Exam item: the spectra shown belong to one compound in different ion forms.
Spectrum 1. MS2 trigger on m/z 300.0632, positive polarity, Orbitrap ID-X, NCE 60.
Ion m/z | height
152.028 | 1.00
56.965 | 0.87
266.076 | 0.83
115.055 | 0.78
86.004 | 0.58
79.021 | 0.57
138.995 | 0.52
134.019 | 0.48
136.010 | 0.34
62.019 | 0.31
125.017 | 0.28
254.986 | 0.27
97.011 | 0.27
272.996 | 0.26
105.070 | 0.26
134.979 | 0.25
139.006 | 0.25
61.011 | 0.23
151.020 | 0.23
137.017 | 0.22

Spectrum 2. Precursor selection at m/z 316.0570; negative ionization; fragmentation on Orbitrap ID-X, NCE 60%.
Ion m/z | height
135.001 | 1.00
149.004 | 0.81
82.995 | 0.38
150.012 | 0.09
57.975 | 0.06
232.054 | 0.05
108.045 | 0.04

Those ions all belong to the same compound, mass 317.0665 from 300.0632 as [M+H-H2O]+, 317.0643 from 316.0570 as [M-H]-.
{"formula": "C15H15N3OS2", "fragments": "from the [M-H]- precursor, 232.054 C11H10N3OS-; 150.012 C6H4N3S-; 149.004 C6H3N3S-; 135.001 C6H3N2S-; 82.995 C4H3S-", "smiles": "OC(CNc1nc2cnccc2s1)(c1cccs1)C1CC1"}
